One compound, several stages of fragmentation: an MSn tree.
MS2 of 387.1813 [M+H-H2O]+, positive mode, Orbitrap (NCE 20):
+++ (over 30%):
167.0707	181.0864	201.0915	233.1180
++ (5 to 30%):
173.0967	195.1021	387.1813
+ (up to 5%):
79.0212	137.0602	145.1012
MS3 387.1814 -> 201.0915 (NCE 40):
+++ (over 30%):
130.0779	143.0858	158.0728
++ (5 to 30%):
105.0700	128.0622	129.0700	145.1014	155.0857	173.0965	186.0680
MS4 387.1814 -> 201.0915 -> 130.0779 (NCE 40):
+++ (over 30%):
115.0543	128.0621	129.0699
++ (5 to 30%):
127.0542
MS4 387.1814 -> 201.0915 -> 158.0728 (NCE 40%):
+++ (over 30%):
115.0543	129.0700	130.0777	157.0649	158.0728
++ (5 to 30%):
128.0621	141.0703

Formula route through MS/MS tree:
C22H27O6+ -(C9H14O4)-> C13H13O2+ -(C3H3O2)-> C10H10+
C22H27O6+ -(C9H14O4)-> C13H13O2+ -(C2H3O)-> C11H10O+
- Formula: C22H28O7
- Chemical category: Furanoid lignans / Tetrahydrofuran lignans
- Biosynthesis-based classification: Shikimates and Phenylpropanoids / Lignans / Furanoid lignans
- Structural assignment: COc1cc(C2OC(c3cc(OC)c(O)c(OC)c3)C(C)C2C)cc(OC)c1O
- State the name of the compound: Fragransin B2
- Has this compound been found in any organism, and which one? Licaria aurea
